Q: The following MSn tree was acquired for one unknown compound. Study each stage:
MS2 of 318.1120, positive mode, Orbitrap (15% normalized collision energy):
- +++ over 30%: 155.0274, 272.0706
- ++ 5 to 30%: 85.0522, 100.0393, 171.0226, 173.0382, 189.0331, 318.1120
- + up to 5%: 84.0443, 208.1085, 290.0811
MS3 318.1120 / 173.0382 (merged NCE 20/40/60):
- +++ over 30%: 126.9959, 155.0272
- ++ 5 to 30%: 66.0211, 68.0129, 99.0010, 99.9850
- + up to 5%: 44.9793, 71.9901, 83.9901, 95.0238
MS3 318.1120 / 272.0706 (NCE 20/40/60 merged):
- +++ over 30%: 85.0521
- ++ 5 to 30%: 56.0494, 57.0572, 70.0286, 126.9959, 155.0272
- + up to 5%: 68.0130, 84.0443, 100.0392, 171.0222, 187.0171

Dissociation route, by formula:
C12H20N3O5S+, minus C6H11NO3 gives C6H9N2O2S+
C12H20N3O5S+, minus C2H6O gives C10H14N3O4S+
1. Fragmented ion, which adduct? [M+H]+
2. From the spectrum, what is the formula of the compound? C12H19N3O5S
3. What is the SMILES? CCOC(=O)c1cn(CC)nc1S(=O)(=O)N1CCOCC1
